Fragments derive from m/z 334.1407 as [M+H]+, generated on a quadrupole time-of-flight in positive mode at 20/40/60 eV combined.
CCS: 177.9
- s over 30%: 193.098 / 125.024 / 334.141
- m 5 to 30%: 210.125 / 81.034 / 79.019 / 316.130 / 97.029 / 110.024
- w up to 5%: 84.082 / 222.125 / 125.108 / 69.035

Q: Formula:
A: C16H19N3O5
Q: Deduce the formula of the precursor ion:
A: C16H20N3O5+
Q: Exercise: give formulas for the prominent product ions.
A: 210.125 C10H16N3O2+; 193.098 C10H13N2O2+; 125.024 C6H5O3+
Q: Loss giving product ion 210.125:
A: C6H4O3
Q: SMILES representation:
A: Cc1nc(C(C)(C)C)[nH]c(=O)c1C(=O)NCc1ccc(C(=O)O)o1
